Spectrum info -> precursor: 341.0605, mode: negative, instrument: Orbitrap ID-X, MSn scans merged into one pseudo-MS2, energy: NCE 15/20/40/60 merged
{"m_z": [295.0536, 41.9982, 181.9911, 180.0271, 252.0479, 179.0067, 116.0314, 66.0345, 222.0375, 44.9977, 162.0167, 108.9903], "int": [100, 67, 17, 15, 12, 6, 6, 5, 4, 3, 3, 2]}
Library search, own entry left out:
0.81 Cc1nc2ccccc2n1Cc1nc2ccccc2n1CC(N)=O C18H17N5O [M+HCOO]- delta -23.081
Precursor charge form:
[M+HCOO]-
Which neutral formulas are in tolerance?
C16H9F5 (-0.5 ppm), C10H11F3N2O5 (+1.0 ppm), C24H8 (-1.0 ppm), C13H16ClF3S (+3.3 ppm), C8H16F3O6P (-4.6 ppm); 30 CHNOPSFCl formulas within 5 ppm
Neutral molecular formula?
C10H11F3N2O5
Give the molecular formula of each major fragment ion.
295.0536 C10H10F3N2O5-; 252.0479 C9H9F3NO4-; 41.9982 CNO-
Substructure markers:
41.9982 = cyanate
Identified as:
Trifluridine
Suggested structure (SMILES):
O=c1[nH]c(=O)n(C2CC(O)C(CO)O2)cc1C(F)(F)F
